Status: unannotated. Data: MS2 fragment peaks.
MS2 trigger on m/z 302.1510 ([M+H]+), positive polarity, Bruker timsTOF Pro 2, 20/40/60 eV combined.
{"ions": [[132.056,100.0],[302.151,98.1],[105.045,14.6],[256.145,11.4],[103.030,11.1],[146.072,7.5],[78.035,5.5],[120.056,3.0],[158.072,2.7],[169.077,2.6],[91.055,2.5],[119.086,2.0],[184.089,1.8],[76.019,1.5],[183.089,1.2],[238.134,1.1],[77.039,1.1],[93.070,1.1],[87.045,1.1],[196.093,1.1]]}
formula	C16H19N3O3
smiles	N#Cc1cccnc1N1CCC(C2CCC(C(=O)O)O2)CC1
